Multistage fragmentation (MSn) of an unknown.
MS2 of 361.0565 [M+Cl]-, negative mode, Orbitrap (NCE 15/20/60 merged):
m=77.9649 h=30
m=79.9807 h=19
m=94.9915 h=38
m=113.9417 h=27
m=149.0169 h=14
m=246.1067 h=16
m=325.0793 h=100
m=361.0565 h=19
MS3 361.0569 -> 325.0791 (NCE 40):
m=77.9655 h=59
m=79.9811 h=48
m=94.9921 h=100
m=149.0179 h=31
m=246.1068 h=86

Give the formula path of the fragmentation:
C13H18ClN4O2S2- -(ClH)-> C13H17N4O2S2-
Elemental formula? C13H18N4O2S2. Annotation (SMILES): NS(=O)(=O)NCC1CCCN(c2nc3ccccc3s2)C1.
